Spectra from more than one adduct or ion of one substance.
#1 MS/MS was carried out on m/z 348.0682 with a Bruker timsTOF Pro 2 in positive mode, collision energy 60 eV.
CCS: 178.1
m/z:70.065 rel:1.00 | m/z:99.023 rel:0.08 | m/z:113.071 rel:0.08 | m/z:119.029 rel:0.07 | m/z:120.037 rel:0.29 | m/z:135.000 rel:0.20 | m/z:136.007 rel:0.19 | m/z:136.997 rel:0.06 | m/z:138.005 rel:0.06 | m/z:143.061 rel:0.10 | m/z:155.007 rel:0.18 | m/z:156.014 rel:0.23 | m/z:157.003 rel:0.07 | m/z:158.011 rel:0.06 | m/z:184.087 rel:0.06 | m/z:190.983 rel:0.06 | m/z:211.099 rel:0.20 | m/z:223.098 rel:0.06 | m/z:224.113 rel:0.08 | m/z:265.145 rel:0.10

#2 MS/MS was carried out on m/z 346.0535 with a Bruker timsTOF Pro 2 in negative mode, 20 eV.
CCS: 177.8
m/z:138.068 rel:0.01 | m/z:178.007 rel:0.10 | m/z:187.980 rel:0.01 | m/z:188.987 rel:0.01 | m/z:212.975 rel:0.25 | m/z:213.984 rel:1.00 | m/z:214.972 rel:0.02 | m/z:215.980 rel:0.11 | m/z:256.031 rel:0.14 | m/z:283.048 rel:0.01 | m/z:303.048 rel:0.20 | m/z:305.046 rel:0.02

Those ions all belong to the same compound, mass 347.0609 from 348.0682 as [M+H]+; 347.0608 from 346.0535 as [M-H]-.
{"formula": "C14H16Cl2FN3O2", "fragments": "from the [M-H]- precursor, 303.048 C13H14Cl2FN2O-; 178.007 C9H5ClNO-", "smiles": "CC(NC(=O)C1CCCN1C(N)=O)c1cc(Cl)cc(Cl)c1F"}
